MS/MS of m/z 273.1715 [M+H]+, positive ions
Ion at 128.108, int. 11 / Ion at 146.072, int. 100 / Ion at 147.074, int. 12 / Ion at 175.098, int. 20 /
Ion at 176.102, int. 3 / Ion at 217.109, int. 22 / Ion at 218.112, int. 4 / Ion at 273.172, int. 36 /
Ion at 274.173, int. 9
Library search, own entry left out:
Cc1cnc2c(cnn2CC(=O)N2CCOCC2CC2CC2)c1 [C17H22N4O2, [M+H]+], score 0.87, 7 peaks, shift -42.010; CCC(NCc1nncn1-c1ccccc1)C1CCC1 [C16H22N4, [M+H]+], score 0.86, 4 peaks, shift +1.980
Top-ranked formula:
C15H20N4O
Molecular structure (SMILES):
CC1(C)CC(NCc2nncn2-c2ccccc2)CO1
Instrument:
Bruker timsTOF Pro 2
Which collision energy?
20 eV
Collision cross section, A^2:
163.2
